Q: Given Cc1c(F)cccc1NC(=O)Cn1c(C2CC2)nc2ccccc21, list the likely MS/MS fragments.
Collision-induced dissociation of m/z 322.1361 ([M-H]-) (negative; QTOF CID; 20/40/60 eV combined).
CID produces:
124.057 [78](C7H7FN-) 154.054 [194](C10H6N2-) 156.069 [96](C10H8N2-) 157.077 [303](C10H9N2-) 169.077 [812](C11H9N2-) 171.093 [111](C11H11N2-) 197.072 [108](C12H9N2O-) 322.137 [1000](C19H17FN3O-)
